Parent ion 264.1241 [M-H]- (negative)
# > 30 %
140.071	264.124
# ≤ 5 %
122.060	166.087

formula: C14H19NO4
rdbe: 6
smiles: C(=O)(C1CC2CCC1O2)N1C2CCC1C(C(=O)O)C2
instrument: Bruker timsTOF Pro 2
collision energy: stepped 20/40/60 eV
ccs: 172.7
